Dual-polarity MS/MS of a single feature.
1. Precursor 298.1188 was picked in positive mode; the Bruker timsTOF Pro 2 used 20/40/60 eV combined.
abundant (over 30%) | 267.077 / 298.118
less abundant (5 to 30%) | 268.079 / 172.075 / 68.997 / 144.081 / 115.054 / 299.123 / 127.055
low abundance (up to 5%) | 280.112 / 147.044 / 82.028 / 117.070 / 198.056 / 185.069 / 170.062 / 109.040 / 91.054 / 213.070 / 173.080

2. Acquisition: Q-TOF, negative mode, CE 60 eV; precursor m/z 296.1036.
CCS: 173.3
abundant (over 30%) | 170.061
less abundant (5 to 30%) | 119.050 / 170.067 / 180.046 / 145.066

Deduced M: 297.1115 from 298.1188 as [M+H]+, 297.1109 from 296.1036 as [M-H]-.
Composition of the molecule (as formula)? C16H15N3O3. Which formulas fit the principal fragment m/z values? from the [M-H]- precursor, 180.046 C12H6NO-; 145.066 C10H9O-; 119.050 C8H7O-. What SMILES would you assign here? c1(C(=O)NC)cnc(C=Cc2ccc3c(c2)CCO3)[nH]c1=O.
